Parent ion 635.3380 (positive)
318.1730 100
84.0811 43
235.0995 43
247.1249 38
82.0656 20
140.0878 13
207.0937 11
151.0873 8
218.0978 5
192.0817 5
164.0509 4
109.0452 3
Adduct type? [2M+H]+. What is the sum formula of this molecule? C16H20FN5O. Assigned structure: CN(Cc1ccccc1F)C(=O)c1cn(C2CCNCC2)nn1. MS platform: Bruker timsTOF Pro 2. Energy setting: 40 eV. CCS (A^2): 260.8.
